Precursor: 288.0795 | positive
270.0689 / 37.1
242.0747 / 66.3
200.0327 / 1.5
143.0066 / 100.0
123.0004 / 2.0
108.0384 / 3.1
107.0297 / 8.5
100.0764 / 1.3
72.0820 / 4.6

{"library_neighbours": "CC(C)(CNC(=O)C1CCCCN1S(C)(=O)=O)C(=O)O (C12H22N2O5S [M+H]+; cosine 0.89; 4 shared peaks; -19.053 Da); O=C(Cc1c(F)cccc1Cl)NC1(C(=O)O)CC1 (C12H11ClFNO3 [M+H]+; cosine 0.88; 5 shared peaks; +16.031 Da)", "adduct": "[M+H]+", "neutral_mass": "287.0724", "formula": "C13H15ClFNO3", "fragments": "270.0689 C13H14ClFNO2+; 242.0747 C12H14ClFNO+; 143.0066 C7H5ClF+", "neutral_losses": "H2O (water) to 270.0689, CH2O2 (formic acid (or H2O + CO)) to 242.0747", "smiles": "c1(Cl)cccc(F)c1CC(=O)NCC(C)(C)C(=O)O", "instrument": "Bruker timsTOF Pro 2", "collision_energy": "20/40/60 eV combined", "ccs": "158.5"}
